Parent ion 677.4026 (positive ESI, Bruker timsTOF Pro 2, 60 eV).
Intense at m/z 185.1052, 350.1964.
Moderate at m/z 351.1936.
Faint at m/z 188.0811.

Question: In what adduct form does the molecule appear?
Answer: [2M+Na]+
Question: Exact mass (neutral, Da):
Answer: 327.2059
Question: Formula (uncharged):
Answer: C18H25N5O
Question: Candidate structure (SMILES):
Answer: CN1CCN(C(=O)Nc2cnn(C(C)(C)C)c2)Cc2ccccc21
